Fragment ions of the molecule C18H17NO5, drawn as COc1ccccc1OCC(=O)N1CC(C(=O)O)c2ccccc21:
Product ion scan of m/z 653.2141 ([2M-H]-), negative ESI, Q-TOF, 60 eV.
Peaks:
mz:
108.0221,118.0647,123.0461,222.0906,224.1062,282.1137
RelativeIntensity:
474,23,1000,20,201,98
ann:
C6H4O2-,C8H8N-,C7H7O2-,C15H12NO-,C15H14NO-,C17H16NO3-
CCS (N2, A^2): 241.8
